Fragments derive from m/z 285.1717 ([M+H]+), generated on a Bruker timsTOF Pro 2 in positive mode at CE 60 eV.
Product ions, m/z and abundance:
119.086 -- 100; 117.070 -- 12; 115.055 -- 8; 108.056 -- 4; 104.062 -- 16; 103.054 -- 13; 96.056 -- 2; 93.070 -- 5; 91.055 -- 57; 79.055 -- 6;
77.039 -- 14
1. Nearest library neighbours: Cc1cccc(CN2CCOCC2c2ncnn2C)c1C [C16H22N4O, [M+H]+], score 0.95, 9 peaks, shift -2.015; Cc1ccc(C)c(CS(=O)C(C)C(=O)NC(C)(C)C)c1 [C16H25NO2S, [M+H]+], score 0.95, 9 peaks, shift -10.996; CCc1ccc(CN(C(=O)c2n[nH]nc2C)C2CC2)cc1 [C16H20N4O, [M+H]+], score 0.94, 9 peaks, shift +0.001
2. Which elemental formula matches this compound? C16H20N4O
3. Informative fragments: 91.055 = benzyl/tropylium; 77.039 = phenyl
4. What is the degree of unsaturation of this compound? 9
5. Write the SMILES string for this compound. Cc1cc(C)cc(CN(C)CC(=O)Nc2cccnn2)c1
